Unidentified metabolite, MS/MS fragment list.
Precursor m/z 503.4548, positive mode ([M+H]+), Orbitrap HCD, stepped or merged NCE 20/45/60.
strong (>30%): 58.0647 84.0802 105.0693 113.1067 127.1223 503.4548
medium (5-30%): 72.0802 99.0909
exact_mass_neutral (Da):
502.4471
Which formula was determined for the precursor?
C28H55N8+
Major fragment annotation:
105.0693 C8H9+
m/z 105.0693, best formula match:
C8H9+
Which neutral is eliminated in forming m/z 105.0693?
C20H46N8
Composition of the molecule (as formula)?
C28H54N8
rdbe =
6
What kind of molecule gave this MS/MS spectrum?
Phenylmethylamines
Does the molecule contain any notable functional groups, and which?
secondary amine; tertiary amine; benzene ring
Proper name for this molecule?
Plerixafor
Proposed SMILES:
c1cc(CN2CCCNCCNCCCNCC2)ccc1CN1CCCNCCNCCCNCC1
